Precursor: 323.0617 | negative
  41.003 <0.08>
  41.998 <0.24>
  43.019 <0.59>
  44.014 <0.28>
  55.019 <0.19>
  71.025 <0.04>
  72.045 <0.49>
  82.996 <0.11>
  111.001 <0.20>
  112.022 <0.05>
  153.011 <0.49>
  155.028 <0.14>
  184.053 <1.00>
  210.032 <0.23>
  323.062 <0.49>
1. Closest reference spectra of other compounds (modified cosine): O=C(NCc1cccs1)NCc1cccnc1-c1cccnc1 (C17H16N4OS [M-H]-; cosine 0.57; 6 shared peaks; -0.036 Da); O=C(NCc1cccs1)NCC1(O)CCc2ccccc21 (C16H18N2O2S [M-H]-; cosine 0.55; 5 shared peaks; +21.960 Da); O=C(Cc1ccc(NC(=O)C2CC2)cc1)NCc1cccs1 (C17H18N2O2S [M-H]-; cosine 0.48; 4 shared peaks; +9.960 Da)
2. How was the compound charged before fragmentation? [M-H]-
3. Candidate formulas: C9H18F2O8S (-0.2 ppm), C12H15ClF2N2O4 (+0.4 ppm), C13H19ClFO4P (-1.2 ppm), C15H17ClN2O2S (-2.9 ppm), C15H14ClFN2O3 (+3.9 ppm); 45 CHNOPSFCl formulas within 5 ppm
4. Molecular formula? C15H17ClN2O2S
5. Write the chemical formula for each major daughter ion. 184.053 C9H11ClNO-; 153.011 C8H6ClO-; 43.019 C2H3O-
6. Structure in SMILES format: O=C(NCCC(O)c1cccc(Cl)c1)NCc1cccs1
7. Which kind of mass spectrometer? Orbitrap ID-X, MSn scans merged into one pseudo-MS2
8. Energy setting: merged NCE 15/20/40/60
